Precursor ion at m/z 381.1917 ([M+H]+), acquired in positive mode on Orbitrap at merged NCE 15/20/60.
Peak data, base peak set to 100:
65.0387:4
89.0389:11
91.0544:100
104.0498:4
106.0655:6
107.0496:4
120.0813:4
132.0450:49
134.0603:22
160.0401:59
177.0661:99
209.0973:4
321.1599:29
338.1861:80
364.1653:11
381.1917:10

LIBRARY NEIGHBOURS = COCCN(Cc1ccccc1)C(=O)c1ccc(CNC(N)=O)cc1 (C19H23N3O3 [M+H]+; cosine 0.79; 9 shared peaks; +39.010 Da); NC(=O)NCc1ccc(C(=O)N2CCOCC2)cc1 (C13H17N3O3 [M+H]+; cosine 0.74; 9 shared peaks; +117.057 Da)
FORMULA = C21H24N4O3
PRECURSOR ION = C21H25N4O3+
DIAGNOSTIC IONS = 91.0544 = benzyl/tropylium
GROUPS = amide, lactam, urea, benzene ring
SMILES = NC(=O)NCc1ccc(C(=O)NCC2CC(=O)N(Cc3ccccc3)C2)cc1
